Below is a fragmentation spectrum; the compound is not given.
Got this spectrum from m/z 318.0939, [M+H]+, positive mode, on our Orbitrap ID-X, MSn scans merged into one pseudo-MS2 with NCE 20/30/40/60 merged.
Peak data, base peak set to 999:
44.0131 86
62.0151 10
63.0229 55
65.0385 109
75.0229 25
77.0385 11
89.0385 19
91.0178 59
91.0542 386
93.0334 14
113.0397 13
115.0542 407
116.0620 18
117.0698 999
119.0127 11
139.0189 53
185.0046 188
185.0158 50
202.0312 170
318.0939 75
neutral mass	317.0863
precursor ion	C17H14F2NO3+
fragments	117.0698 C9H9+; 115.0542 C9H7+; 91.0542 C7H7+
diagnostic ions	91.0542 = benzyl/tropylium
formula	C17H13F2NO3
rdbe	11
groups	amide; benzene ring
smiles	O=C(NC1Cc2ccccc2C1)c1ccc2c(c1)OC(F)(F)O2
